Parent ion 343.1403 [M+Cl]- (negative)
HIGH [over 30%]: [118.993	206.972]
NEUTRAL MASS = 308.1712
FORMULA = C14H23F3N2O2
PRECURSOR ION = C14H23ClF3N2O2-
SMILES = O=C(NCC1CCCC(C(F)(F)F)C1)NCC1CCCO1
INSTRUMENT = Orbitrap ID-X
COLLISION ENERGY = stepped or merged NCE 15/20/60
